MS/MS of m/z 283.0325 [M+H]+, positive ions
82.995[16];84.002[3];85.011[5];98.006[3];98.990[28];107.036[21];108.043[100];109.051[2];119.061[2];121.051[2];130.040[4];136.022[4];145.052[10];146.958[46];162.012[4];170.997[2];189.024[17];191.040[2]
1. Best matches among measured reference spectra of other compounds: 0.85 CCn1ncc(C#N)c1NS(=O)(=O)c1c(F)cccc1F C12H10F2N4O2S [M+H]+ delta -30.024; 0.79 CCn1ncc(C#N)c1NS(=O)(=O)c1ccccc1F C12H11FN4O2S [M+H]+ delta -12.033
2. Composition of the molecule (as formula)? C10H10N4O2S2
3. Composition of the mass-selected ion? C10H11N4O2S2+
4. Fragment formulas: 146.958 C4H3O2S2+, 107.036 C4H3N4+, 85.011 C4H5S+, 82.995 C4H3S+
5. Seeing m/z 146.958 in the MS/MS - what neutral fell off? C6H8N4
6. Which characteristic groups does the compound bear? nitrile; sulfonamide; thiophene; pyrazole
7. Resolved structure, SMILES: O=S(=O)(Nc1c(C#N)cnn1CC)c1cccs1
8. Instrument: Bruker timsTOF Pro 2
9. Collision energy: 40 eV
